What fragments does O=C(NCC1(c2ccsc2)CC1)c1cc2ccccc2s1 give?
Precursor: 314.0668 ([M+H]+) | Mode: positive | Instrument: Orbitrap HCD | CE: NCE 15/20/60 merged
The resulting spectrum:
314.0670[0.19] <C17H16NOS2+>, 178.0320[0.38] <C9H8NOS+>, 161.0052[1.00] <C9H5OS+>, 151.0208[0.12] <C8H7OS+>, 137.0417[0.10] <C8H9S+>, 135.0259[0.10] <C8H7S+>,
133.0102[0.12] <C8H5S+>, 97.0102[0.08] <C5H5S+>
